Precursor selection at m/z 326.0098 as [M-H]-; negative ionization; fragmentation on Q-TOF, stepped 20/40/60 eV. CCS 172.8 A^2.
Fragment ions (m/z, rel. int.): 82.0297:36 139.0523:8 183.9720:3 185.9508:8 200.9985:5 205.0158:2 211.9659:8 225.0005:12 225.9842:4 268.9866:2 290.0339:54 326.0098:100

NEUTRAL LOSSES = ClH (hydrogen chloride) to 290.0339
FORMULA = C13H11Cl2N3O3
RDBE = 9
SMILES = Cn1cc(C(=O)Nc2cccc(Cl)c2Cl)c(=O)n(C)c1=O
